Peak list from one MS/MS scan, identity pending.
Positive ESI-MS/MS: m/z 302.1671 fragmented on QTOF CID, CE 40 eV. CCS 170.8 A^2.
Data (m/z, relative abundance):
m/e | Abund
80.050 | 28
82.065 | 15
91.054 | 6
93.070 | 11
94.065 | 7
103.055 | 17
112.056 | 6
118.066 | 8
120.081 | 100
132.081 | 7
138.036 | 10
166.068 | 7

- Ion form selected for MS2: [M+H]+
- Formula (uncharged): C17H20FN3O
- Elucidated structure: O=C(CCN1CCCC1c1ccc[nH]1)Nc1ccccc1F
